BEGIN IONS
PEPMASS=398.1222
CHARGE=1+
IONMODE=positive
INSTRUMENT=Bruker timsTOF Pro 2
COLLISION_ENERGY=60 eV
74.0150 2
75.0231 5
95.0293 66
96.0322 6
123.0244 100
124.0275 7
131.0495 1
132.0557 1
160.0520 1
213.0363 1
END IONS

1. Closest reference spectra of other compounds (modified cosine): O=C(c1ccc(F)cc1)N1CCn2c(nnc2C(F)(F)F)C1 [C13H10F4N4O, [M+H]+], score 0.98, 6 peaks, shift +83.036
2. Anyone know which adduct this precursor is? [M+H]+
3. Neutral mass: 397.1148
4. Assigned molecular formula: C22H20FNO3S
5. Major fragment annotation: 123.0244 C7H4FO+, 95.0293 C6H4F+, 75.0231 C6H3+
6. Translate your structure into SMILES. COc1cc2c(cc1OC)C(c1cccs1)N(C(=O)c1ccc(F)cc1)CC2
